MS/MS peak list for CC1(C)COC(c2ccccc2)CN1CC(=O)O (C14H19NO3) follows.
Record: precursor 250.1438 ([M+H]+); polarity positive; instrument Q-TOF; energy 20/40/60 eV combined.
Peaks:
over 30% | 178.088 / 132.082 / 105.071
5 to 30% | 117.058 / 250.144 / 91.055 / 130.066 / 103.055 / 119.074 / 77.040 / 115.055 / 104.060
up to 5% | 79.055 / 90.047
Collision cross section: 158.2
